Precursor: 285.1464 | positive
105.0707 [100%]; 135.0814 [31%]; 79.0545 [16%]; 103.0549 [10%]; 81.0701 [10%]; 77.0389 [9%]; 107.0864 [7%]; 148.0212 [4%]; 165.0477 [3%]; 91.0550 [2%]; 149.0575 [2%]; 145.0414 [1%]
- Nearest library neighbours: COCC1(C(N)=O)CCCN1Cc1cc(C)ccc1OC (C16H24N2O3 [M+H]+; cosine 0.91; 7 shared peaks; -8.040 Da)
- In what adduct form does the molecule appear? [M+H]+
- Candidate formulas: C11H25FN2OS2 (-0.4 ppm), C14H16N6O (+2.0 ppm), C19H18F2 (+5.2 ppm), C12H26FO2PS (+5.7 ppm); 26 CHNOPSFCl formulas within 10 ppm
- MolecularFormula: C14H16N6O
- Top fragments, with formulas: 135.0814 C9H11O+, 105.0707 C8H9+, 79.0545 C6H7+
- Resolved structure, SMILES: COc1ccc(C)cc1CN(C)c1ccc2nnnn2n1
- MS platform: Bruker timsTOF Pro 2
- CE: 40 eV
- CCS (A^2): 167.6
